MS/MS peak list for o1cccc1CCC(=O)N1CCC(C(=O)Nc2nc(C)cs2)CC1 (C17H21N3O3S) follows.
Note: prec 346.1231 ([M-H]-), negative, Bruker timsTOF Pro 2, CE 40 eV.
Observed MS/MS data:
DOMINANT (above 30% of base peak): [113.0182 [C4H5N2S-], 152.0826, 224.0868 [C10H14N3OS-], 274.1202]
INTERMEDIATE (5-30%): [95.0508 [C6H7O-], 112.0105 [C4H4N2S-], 346.1243 [C17H20N3O3S-]]
MINOR (below 5%): [150.0689, 222.0714 [C10H12N3OS-], 232.0982 [C13H14NO3-]]
